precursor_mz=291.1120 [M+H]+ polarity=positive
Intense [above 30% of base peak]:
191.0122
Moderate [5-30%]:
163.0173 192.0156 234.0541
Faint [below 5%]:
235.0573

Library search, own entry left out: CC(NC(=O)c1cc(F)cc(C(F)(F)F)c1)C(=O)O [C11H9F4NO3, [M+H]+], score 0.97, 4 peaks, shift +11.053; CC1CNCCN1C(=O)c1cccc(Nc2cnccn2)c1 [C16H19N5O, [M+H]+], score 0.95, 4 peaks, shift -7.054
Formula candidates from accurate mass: C13H14F4N2O (+1.7 ppm), C11H19FN4S2 (+4.2 ppm), C8H17F3N4O2S (+7.9 ppm), C16H19O3P (-8.5 ppm); 38 CHNOPSFCl formulas within 10 ppm
Empirical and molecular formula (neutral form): C13H14F4N2O
Substructures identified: amide; secondary amine; benzene ring; trifluoromethyl; aryl fluoride
SMILES: O=C(NCCNC1CC1)c1cccc(C(F)(F)F)c1F
Which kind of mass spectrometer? Bruker timsTOF Pro 2
Which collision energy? 40 eV
CCS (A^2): 163.0
